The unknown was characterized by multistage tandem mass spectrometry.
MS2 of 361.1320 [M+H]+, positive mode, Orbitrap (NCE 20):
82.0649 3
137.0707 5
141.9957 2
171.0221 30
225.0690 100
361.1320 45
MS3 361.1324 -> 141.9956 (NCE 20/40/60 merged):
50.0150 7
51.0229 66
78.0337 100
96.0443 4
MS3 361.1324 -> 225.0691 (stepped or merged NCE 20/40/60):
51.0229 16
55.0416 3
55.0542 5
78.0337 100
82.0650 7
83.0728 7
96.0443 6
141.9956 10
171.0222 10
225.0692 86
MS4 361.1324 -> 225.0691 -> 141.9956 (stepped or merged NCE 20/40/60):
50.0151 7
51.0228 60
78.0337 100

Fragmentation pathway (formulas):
C17H21N4O3S+ -(C12H17N3O)-> C5H4NO2S+
C17H21N4O3S+ -(C7H8N2O)-> C10H13N2O2S+ -(C5H9N)-> C5H4NO2S+
FORMULA	C17H20N4O3S
SMILES	O=S(=O)(c1cccnc1)N1CCC(COc2ccc(C3CC3)nn2)C1
NAME	3-cyclopropyl-6-{[1-(pyridine-3-sulfonyl)pyrrolidin-3-yl]methoxy}pyridazine
